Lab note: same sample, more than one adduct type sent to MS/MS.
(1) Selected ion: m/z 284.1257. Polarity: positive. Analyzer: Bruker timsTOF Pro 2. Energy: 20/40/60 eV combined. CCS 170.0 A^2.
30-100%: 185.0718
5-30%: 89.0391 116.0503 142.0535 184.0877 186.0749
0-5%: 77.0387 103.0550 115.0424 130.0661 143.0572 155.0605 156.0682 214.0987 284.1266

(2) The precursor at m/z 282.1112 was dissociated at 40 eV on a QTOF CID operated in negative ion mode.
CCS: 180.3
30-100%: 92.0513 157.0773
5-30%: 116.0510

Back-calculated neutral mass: 283.1184 from 284.1257 as [M+H]+; 283.1185 from 282.1112 as [M-H]-.
- From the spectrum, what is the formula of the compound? C13H13N7O
- Major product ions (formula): from the [M+H]+ precursor, 185.0718 C11H9N2O+; 184.0877 C11H10N3+; 142.0535 C9H6N2+
- Name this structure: 5-methyl-1-phenyl-N-[(1H-1,2,3,4-tetrazol-5-yl)methyl]-1H-pyrazole-3-carboxamide
- Tentative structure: Cc1cc(C(=O)NCc2nnn[nH]2)nn1-c1ccccc1
